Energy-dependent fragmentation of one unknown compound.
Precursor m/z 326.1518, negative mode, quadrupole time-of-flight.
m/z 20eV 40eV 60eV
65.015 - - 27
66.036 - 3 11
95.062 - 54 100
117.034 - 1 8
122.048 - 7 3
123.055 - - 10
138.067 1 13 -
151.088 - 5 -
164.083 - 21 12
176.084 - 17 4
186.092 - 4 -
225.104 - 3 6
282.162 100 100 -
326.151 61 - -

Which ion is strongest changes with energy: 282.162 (C17H20N3O-) at the low end, 95.062 (C5H7N2-) at the high end.
What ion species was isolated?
[M-H]-
Which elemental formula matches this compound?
C18H21N3O3
Annotation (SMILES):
CCc1cc(C(=O)N2CCC(c3ccccc3C(=O)O)CC2)n[nH]1
